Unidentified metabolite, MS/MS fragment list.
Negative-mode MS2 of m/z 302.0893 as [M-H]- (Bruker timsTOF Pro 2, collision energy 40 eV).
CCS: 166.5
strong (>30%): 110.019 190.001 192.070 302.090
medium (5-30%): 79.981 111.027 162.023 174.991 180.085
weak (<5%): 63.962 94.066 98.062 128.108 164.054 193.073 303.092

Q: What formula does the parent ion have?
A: C13H20NO3S2-
Q: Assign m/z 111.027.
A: C6H7S-
Q: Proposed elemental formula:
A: C13H21NO3S2
Q: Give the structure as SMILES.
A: CCC1(NS(=O)(=O)c2cc(C)sc2C)CCOCC1
